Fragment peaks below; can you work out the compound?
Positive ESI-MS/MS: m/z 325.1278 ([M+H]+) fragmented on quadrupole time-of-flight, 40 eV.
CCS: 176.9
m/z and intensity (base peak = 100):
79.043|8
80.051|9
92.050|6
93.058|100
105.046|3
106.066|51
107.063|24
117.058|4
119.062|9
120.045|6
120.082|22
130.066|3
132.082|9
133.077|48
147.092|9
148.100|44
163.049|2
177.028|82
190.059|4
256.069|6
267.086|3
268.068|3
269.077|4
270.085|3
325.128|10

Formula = C15H15F3N4O
Name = N-cyclopropyl-1-methyl-N-[(pyridin-4-yl)methyl]-5-(trifluoromethyl)-1H-pyrazole-3-carboxamide
Smiles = Cn1nc(C(=O)N(Cc2ccncc2)C2CC2)cc1C(F)(F)F
